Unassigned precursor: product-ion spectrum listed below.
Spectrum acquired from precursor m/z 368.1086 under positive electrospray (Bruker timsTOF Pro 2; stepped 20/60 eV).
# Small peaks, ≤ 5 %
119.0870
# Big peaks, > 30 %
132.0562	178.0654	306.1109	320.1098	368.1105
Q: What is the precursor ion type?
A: [M+Na]+
Q: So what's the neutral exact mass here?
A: 345.1176
Q: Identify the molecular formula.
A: C19H17F2NO3
Q: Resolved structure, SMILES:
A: O=C(c1ccccc1OC(F)F)N1CCC2(C1)OCc1ccccc12
